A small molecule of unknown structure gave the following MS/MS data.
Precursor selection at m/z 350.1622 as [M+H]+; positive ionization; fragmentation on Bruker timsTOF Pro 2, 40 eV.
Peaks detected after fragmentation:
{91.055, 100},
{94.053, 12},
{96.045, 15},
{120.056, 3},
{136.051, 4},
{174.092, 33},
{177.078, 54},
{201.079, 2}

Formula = C19H19N5O2
Smiles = Cc1noc(-c2cccnc2NC2CC(=O)N(Cc3ccccc3)C2)n1
